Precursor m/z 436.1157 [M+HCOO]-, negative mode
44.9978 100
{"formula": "C16H20F3N3O3S", "smiles": "O=C(NC1CCN(C(=O)CC(F)(F)F)CC1)c1csc(C2CCCO2)n1", "instrument": "Orbitrap ID-X", "collision_energy": "NCE 15/20/60 merged"}
